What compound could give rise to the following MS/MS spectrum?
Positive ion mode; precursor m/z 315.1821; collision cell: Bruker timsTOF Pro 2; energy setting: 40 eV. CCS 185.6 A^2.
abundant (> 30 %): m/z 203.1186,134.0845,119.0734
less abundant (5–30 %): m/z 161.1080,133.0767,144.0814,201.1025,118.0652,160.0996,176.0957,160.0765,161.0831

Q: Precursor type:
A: [M+H]+
Q: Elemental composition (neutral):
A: C17H22N4O2
Q: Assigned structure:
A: CC(=O)N1CCc2cc(NC(C)c3nc(C(C)C)no3)ccc21
